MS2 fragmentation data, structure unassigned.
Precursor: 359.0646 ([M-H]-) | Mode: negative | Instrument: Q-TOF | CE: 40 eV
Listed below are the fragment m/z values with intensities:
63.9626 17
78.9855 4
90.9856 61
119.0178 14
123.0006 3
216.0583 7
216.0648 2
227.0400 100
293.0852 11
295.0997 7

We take [M-H]-, so the intact neutral weighs 359.0646 + 1.0073 = 360.0719 Da.
Within 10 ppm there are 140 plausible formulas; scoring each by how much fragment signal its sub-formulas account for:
C11H19F2N2O5PS -0.4 ppm, 100%
C12H19ClF2N2O4S -0.9 ppm, 100%
C10H15F3N4O5S +1.0 ppm, 100%
C16H16N4O2S2 +1.1 ppm, 100%
Tie-break: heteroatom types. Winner C16H16N4O2S2 (+1.1 ppm, RDBE 11); runner-up C10H15F3N4O5S needs more element kinds.
How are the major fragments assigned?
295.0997 C16H15N4S-, loss of sulfur dioxide (O2S)
293.0852 C16H13N4S-, loss of H2O2S
227.0400 C11H7N4S-, loss of C5H8O2S
119.0178 C4H7O2S-, loss of C12H8N4S
90.9856 C2H3O2S-, loss of C14H12N4S
78.9855 CH3O2S-, loss of C15H12N4S
63.9626 O2S-, loss of C16H15N4S
Annotated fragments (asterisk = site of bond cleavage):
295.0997 *CCCC(*)CNc1nc(-c2ccccn2)nc2sccc12
293.0852 *CCCC(*)CNc1nc(-c2ccccn2)nc2sccc12
227.0400 *Nc1nc(-c2ccccn2)nc2sccc12
119.0178 *C1CCCS1(=O)=O
Assigned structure O=S1(=O)CCCC1CNc1nc(-c2ccccn2)nc2sccc12; molecular formula C16H16N4O2S2.
